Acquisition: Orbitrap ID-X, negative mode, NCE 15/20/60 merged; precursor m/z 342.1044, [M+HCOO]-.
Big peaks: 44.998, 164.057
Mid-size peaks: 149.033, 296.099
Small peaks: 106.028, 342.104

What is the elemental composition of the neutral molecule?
C11H15N5O5
SMILES:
COc1nc(N)c2ncn(C3OC(CO)C(O)C3O)c2n1
State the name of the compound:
Spongosine
